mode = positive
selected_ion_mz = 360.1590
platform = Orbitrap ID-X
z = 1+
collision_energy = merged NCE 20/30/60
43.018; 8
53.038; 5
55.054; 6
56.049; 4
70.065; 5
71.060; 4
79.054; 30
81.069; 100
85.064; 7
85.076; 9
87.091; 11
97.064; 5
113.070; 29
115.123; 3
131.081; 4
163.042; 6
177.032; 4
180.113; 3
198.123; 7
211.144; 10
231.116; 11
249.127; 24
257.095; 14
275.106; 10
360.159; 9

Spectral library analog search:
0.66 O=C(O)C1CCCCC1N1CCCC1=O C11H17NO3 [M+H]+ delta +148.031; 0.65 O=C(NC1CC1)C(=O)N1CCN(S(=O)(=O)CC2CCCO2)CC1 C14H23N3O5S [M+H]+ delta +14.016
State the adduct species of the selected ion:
[M+H]+
What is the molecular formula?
C15H25N3O5S
Best-matching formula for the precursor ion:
C15H26N3O5S+
Product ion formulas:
275.106 C11H19N2O4S+; 257.095 C11H17N2O3S+; 249.127 C10H21N2O3S+; 231.116 C10H19N2O2S+; 113.070 C5H9N2O+; 87.091 C4H11N2+; 81.069 C6H9+; 79.054 C6H7+
For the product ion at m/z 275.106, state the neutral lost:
C4H7NO
What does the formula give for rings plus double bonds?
5
Canonical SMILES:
O=C(NC1CC1)C(=O)N1CCN(S(=O)(=O)CC2CCCCO2)CC1
